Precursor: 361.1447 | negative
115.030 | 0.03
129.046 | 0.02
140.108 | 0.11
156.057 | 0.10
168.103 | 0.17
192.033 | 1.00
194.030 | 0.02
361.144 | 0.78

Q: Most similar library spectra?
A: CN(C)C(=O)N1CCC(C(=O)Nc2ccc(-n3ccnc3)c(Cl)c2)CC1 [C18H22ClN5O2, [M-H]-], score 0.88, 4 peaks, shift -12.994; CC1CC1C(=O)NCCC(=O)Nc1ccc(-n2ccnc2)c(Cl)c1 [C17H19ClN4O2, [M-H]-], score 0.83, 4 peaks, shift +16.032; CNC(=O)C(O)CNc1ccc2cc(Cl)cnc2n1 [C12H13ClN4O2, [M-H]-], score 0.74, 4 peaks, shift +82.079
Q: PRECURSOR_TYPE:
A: [M-H]-
Q: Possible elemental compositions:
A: C18H23ClN4O2 (+2.8 ppm), C21H27FS2 (-5.1 ppm), C11H28ClFN6S2 (+8.4 ppm), C14H25F3O7 (-9.0 ppm); 86 CHNOPSFCl formulas within 10 ppm
Q: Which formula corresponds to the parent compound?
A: C18H23ClN4O2
Q: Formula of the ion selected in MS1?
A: C18H22ClN4O2-
Q: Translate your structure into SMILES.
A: CC(C)(C)C(=O)NCCCC(=O)Nc1ccc(-n2ccnc2)c(Cl)c1
Q: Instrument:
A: Bruker timsTOF Pro 2
Q: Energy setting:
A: stepped 20/40/60 eV
Q: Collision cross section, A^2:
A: 192.0
